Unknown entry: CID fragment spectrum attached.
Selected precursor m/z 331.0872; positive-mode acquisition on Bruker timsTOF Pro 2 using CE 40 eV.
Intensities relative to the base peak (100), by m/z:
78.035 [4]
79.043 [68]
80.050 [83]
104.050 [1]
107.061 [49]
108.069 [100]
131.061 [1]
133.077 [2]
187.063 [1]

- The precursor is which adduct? [M+H]+
- Molecular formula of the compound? C15H14N4O3S
- Name: 3-cyclopropyl-N-methyl-N-(pyridin-2-yl)-[1,2]oxazolo[5,4-b]pyridine-5-sulfonamide
- Any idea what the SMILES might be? CN(c1ccccn1)S(=O)(=O)c1cnc2onc(C3CC3)c2c1
